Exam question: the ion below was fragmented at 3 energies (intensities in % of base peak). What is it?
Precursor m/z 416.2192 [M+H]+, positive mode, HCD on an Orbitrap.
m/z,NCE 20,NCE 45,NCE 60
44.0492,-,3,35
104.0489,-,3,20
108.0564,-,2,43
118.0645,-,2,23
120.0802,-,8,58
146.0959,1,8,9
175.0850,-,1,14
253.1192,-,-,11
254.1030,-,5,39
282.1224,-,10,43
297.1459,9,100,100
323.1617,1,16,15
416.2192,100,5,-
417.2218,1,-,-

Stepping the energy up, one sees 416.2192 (C23H26N7O+) lose its lead to 297.1459 (C15H17N6O+).
Fragmentation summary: 323.1617 C17H19N6O+; 297.1459 C15H17N6O+; 282.1224 C14H14N6O+; 254.1030 C13H12N5O+; 253.1192 C13H13N6+; 175.0850 C8H9N5+; 120.0802 C8H10N+; 118.0645 C8H8N+. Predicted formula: C23H25N7O. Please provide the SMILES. COc1ccc(Nc2nc(N3CCN(c4ccccc4)CC3)c3cnn(C)c3n2)cc1.
